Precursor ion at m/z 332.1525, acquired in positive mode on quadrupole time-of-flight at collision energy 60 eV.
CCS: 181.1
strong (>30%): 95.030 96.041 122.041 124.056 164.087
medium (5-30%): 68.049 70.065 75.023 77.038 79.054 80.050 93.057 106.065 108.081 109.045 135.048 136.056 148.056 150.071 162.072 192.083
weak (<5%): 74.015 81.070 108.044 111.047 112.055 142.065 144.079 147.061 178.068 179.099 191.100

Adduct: [M+H]+
Formula: C16H18FN5O2
Fragments: 192.083 C11H11FNO+, 164.087 C10H11FN+, 124.056 C7H7FN+, 122.041 C7H5FN+, 95.030 C6H4F+
Smiles: CC(=O)NCc1cn(C2CCCN(c3cccc(F)c3)C2=O)nn1
